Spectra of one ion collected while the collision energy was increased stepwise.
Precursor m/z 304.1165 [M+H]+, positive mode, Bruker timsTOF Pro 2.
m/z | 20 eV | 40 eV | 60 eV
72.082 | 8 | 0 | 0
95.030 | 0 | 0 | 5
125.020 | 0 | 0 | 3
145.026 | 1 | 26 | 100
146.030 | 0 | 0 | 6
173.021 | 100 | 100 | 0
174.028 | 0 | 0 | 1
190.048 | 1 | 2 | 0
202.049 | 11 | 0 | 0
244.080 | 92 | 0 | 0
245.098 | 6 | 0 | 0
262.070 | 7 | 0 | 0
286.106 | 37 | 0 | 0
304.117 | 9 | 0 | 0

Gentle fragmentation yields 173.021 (C8H4F3O+) as the main ion, while stronger fragmentation makes 145.026 (C7H4F3+) the main ion.
So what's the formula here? C14H16F3NO3. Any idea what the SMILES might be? c1cc(C(=O)N(CCC(=O)O)C(C)C)ccc1C(F)(F)F. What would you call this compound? 3-[N-(propan-2-yl)-1-[4-(trifluoromethyl)phenyl]formamido]propanoic acid.
